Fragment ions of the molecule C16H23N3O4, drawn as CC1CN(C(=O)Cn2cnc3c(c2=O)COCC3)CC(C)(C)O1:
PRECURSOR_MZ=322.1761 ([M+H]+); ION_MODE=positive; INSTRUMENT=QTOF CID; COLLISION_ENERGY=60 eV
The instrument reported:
dominant (over 30%):
112.1134, 142.1235
intermediate (5 to 30%):
81.0345, 82.0298, 84.0816, 96.0451, 107.0616, 108.0453, 110.0969, 128.1077, 135.0559, 137.0719
